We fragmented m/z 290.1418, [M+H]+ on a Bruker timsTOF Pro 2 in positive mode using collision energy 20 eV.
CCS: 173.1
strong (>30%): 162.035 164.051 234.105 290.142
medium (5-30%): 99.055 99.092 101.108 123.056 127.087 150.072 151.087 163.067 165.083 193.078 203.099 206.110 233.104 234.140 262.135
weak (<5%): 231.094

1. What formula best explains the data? C14H16FN5O
2. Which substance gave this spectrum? 1-(4-fluorophenyl)-N-methyl-N-(pyrrolidin-3-yl)-1H-1,2,3-triazole-4-carboxamide
3. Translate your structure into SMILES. CN(C(=O)c1cn(-c2ccc(F)cc2)nn1)C1CCNC1
